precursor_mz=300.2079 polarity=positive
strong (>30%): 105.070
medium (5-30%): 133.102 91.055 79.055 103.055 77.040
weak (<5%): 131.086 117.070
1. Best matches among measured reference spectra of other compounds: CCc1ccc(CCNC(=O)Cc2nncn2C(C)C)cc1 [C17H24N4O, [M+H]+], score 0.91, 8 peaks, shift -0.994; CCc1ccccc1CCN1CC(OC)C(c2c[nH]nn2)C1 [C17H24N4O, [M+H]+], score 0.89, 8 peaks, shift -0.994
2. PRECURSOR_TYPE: [M+H]+
3. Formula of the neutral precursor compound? C18H25N3O
4. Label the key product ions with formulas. 133.102 C10H13+, 105.070 C8H9+, 103.055 C8H7+, 91.055 C7H7+, 79.055 C6H7+
5. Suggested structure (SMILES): CCc1ccc(CCN2CC(OC)CC2c2ncc[nH]2)cc1
6. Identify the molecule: 2-[(4R)-1-[2-(4-ethylphenyl)ethyl]-4-methoxypyrrolidin-2-yl]-1H-imidazole
7. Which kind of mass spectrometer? Bruker timsTOF Pro 2
8. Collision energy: 60 eV
9. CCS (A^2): 169.7
